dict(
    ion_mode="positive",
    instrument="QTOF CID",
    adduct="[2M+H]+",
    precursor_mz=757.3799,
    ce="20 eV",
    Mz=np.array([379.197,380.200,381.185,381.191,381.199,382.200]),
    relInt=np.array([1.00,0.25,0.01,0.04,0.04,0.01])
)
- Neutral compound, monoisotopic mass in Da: 378.1878
- What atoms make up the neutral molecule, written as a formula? C22H26N4S
